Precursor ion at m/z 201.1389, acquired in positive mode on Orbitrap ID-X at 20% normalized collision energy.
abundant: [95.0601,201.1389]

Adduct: [M+H]+
Candidate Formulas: C13H16N2 (+1.4 ppm), C10H17FN2O (-4.3 ppm)
Formula: C13H16N2
Smiles: Cc1cccc(C(C)c2cnc[nH]2)c1C
Name: 4-[(1S)-1-(2,3-dimethylphenyl)ethyl]-1H-imidazole
